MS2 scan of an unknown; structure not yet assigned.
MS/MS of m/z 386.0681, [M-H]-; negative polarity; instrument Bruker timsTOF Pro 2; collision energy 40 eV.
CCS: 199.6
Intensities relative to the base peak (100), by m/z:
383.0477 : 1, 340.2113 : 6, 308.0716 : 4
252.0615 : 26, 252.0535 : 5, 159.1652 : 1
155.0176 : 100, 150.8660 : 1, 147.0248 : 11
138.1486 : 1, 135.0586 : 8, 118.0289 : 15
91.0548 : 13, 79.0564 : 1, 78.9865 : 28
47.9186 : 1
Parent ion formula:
C17H15F3NO4S-
MolecularFormula:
C17H16F3NO4S
Molecule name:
2-methanesulfonyl-N-{[4-(2,2,2-trifluoroethoxy)phenyl]methyl}benzamide
Predicted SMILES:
CS(=O)(=O)c1ccccc1C(=O)NCc1ccc(OCC(F)(F)F)cc1
